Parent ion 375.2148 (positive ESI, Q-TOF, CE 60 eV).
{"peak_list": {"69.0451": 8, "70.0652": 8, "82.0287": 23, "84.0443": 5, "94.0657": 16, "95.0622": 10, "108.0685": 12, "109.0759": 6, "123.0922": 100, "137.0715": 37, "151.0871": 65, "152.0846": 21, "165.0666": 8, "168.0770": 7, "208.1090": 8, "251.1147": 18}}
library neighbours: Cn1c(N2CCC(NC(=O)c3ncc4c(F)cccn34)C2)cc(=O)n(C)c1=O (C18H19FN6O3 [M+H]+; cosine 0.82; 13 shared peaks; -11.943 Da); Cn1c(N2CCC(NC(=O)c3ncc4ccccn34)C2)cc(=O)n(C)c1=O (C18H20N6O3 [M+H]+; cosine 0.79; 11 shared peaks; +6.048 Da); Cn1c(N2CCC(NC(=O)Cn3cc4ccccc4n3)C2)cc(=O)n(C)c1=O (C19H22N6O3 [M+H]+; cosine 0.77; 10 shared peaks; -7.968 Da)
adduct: [M+H]+
neutral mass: 374.2066
candidate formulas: C18H26N6O3 (+2.4 ppm), C10H30N8O5S (+4.1 ppm), C12H31ClN6O5 (+8.2 ppm); 56 CHNOPSFCl formulas within 10 ppm
formula: C18H26N6O3
smiles: CCc1cc(CC(=O)NC2CCN(c3cc(=O)n(C)c(=O)n3C)C2)n(C)n1
